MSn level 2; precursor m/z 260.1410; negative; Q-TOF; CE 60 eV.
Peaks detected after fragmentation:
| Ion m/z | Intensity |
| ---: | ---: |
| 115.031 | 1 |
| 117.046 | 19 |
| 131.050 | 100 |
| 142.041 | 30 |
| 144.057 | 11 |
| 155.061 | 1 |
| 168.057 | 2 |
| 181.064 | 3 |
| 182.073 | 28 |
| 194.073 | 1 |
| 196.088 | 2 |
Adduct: [M-H]-
Formula: C14H19N3O2
Smiles: COC1(CNc2nc3ccccc3[nH]2)CCOCC1
